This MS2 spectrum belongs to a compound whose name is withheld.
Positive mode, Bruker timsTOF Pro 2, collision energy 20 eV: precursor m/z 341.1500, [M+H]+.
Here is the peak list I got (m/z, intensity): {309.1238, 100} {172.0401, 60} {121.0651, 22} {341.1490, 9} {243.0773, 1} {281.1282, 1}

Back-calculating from [M+H]+, 341.1500 - 1.0073 yields a neutral mass of 340.1427 Da.
Considering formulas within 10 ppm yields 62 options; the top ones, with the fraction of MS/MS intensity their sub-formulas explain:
C12H20N8O2S -0.8 ppm, 100%
C10H22FN6O4P +0.9 ppm, 100%
C19H20N2O4 +1.2 ppm, 100%
C9H18F2N8O4 +2.4 ppm, 100%
C12H17FN8O3 +5.8 ppm, 100%
Candidate C19H20N2O4 preferred (+1.2 ppm, RDBE 11); candidates such as C12H20N8O2S achieve the same coverage only with more heteroatom kinds.
Product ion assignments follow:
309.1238 C18H17N2O3+, loss of methanol (CH4O)
172.0401 C10H6NO2+, loss of C9H15NO2
121.0651 C8H9O+, loss of C11H12N2O3
Annotation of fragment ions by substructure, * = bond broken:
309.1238 *C(=O)C1C2CCC(C2)C1NC(=O)c1ccc(-c2cnco2)cc1
172.0401 *C(=O)c1ccc(-c2cnco2)cc1
121.0651 *C(=O)C1C2CCC(C2)C1*
Our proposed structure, COC(=O)C1C2CCC(C2)C1NC(=O)c1ccc(-c2cnco2)cc1, matches the formula C19H20N2O4.
